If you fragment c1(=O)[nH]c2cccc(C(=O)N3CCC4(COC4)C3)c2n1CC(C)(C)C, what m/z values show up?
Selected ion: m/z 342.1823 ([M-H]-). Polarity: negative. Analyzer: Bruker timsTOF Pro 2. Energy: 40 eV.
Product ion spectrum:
Mz 342.183 Int 100 = C19H24N3O3-
Mz 312.173 Int 77 = C18H22N3O2-
Mz 146.049 Int 20 = C8H6N2O-
Mz 284.105 Int 13 = C15H14N3O3-
Mz 132.033 Int 12 = C7H4N2O-
Mz 202.112 Int 10 = C12H14N2O-
Mz 241.086 Int 8
Mz 160.028 Int 8 = C8H4N2O2-
Mz 255.102 Int 8
Mz 230.107 Int 7 = C13H14N2O2-
Mz 254.094 Int 6 = C14H12N3O2-
Mz 256.110 Int 6 = C14H14N3O2-
Mz 174.043 Int 6 = C9H6N2O2-
Mz 270.089 Int 6 = C14H12N3O3-
Mz 226.099 Int 4 = C13H12N3O-
Mz 187.088 Int 3 = C11H11N2O-
CCS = 185.0
